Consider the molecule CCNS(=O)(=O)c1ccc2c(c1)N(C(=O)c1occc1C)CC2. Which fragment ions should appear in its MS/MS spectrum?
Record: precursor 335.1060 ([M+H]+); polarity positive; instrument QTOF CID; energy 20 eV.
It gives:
strong (>30%): 211.0632 226.0867 335.1062
medium (5-30%): 290.0482
weak (<5%): 109.0289 292.0630
CCS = 175.4
